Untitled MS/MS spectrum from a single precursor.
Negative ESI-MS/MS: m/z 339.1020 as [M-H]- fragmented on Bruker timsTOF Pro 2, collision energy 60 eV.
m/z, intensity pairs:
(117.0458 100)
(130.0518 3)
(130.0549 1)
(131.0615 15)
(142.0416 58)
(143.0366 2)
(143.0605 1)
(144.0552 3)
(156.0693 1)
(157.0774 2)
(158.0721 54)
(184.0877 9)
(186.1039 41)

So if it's [M-H]-, the molecule itself is 339.1020 + 1.0073 = 340.1093 Da.
We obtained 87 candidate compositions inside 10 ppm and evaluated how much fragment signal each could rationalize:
C15H20N2O5S 0.0 ppm, 100%
C18H17ClN4O +0.6 ppm, 100%
C13H14F2N6O3 -0.8 ppm, 100%
C17H17N4O2P +1.1 ppm, 100%
C16H13FN6O2 +2.6 ppm, 100%
The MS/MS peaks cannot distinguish C18H17ClN4O from C15H20N2O5S. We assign C18H17ClN4O (+0.6 ppm error, RDBE 12).
The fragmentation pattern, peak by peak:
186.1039 C11H12N3-, loss of C7H4ClNO
184.0877 C11H10N3-, loss of C7H6ClNO
158.0721 C9H8N3-, loss of C9H8ClNO
142.0416 C8H4N3-, loss of C10H12ClNO
131.0615 C8H7N2-, loss of C10H9ClN2O
130.0518 C8H6N2-, loss of C10H10ClN2O
117.0458 C7H5N2-, loss of C11H11ClN2O
Fragment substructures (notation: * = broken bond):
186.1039 *N1CCCC1c1nc2ccccc2[nH]1
184.0877 *N1CCCC1c1nc2ccccc2[nH]1
131.0615 *C(*)c1nc2ccccc2[nH]1
130.0518 *C(*)c1nc2ccccc2[nH]1
Best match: 2-(1H-1,3-benzodiazol-2-yl)-N-(4-chlorophenyl)pyrrolidine-1-carboxamide (C18H17ClN4O), SMILES O=C(Nc1ccc(Cl)cc1)N1CCCC1c1nc2ccccc2[nH]1
